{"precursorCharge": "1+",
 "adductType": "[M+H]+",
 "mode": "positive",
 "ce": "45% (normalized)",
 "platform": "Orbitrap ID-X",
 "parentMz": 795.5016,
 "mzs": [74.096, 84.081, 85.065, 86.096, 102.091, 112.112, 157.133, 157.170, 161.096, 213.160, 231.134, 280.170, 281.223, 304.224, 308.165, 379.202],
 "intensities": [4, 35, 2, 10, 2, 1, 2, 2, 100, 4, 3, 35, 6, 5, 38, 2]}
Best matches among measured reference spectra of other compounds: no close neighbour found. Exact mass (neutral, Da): 794.4942. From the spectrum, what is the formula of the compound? C43H66N6O8. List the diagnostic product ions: 86.096 = leucine/isoleucine immonium. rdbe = 14. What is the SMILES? O=C(NC(C)C(=O)NC(CC(C)C)C(=O)NC(CCCCN(CC)CC)C(=O)NC(CO)C(=O)OC)C(Cc1ccccc1)NC(=O)c1ccc(C(C)(C)C)cc1.
